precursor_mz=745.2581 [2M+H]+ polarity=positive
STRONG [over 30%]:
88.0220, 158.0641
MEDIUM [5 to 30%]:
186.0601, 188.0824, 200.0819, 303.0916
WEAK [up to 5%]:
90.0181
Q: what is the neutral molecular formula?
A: C18H20N4O3S
Q: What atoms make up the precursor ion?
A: C36H41N8O6S2+
Q: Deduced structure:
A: CCCC(=O)N1CSCC1C(=O)Nc1ccc(Oc2ncccn2)cc1
Q: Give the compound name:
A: 3-butanoyl-N-[4-(pyrimidin-2-yloxy)phenyl]-1,3-thiazolidine-4-carboxamide
Q: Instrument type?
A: Bruker timsTOF Pro 2
Q: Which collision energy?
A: 60 eV
Q: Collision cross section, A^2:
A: 264.2
